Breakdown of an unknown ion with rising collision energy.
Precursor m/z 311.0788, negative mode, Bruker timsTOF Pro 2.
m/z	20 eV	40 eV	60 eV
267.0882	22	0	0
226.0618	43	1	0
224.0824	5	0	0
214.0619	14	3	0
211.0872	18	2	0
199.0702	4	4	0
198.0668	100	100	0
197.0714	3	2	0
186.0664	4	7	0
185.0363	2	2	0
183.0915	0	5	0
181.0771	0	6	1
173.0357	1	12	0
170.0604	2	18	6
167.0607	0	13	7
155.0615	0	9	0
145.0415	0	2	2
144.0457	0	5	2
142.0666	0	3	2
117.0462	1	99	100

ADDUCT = [M-H]-
FRAGMENTS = 267.0882 C14H11N4O2-; 226.0618 C12H8N3O2-; 214.0619 C11H8N3O2-; 198.0668 C11H8N3O-; 170.0604 C11H8NO-
FORMULA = C15H12N4O4
SMILES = Cc1nn2c(nc1=O)-c1ccccc1N1C(=O)CCC12C(=O)O
